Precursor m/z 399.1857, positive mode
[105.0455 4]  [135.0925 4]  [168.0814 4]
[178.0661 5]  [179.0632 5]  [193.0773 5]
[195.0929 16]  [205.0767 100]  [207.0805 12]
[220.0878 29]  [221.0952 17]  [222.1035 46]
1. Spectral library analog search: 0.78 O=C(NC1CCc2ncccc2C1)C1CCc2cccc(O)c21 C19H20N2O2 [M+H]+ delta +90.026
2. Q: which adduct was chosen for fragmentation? [M+H]+
3. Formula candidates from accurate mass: C21H26N4O2S (+2.0 ppm), C18H24F6N2O (-2.2 ppm), C19H28FN2O4P (+3.4 ppm); 102 CHNOPSFCl formulas within 10 ppm
4. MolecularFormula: C21H26N4O2S
5. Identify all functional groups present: tertiary amine; aniline nitrogen; sulfonamide; benzene ring; pyridine
6. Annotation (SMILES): O=S(=O)(Nc1ccccc1CN(C)C1CCCCC1)c1c[nH]c2ncccc12
7. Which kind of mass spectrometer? Bruker timsTOF Pro 2
8. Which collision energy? 60 eV
9. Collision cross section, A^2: 191.0
